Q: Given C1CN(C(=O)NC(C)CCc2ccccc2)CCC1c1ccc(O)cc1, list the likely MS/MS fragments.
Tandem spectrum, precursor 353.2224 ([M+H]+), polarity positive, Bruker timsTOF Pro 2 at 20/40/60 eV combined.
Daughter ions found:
84.0809; 0.32 C5H10N+ / 91.0546; 0.27 C7H7+ / 105.0702; 0.05 C8H9+ / 107.0496; 0.39 C7H7O+ / 133.0652; 0.09 C9H9O+ / 146.0730; 0.05 C10H10O+ / 147.0808; 0.05 C10H11O+ / 161.0961; 0.17 C11H13O+ / 176.0714; 0.16 C10H10NO2+ / 178.1235; 0.79 C11H16NO+ / 204.1027; 0.32 C12H14NO2+ / 353.2238; 1.00 C22H29N2O2+
CCS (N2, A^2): 192.0
